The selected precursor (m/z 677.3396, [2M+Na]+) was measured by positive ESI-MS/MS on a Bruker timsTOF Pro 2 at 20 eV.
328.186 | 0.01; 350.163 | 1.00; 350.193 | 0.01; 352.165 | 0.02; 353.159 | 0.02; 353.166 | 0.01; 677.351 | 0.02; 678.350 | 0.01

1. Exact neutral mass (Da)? 327.1747
2. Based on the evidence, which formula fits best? C19H22FN3O
3. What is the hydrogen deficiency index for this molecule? 10
